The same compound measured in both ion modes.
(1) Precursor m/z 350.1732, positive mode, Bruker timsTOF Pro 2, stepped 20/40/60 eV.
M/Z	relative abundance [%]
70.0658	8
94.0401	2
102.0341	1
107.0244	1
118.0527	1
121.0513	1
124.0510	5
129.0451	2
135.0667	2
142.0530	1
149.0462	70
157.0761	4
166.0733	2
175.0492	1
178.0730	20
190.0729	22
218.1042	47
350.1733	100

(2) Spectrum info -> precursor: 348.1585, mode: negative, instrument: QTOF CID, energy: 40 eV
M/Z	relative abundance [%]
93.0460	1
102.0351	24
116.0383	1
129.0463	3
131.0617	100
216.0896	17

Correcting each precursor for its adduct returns 349.1659 from 350.1732 as [M+H]+; 349.1658 from 348.1585 as [M-H]-.
FORMULA	C18H19N7O
FRAGMENTS	from the [M-H]- precursor, 216.0896 C10H10N5O-, 131.0617 C8H7N2-, 129.0463 C8H5N2-, 102.0351 C7H4N-
SMILES	CN(c1cccc(C#N)c1)C1CCN(c2nc3c(cnn3C)c(=O)[nH]2)C1
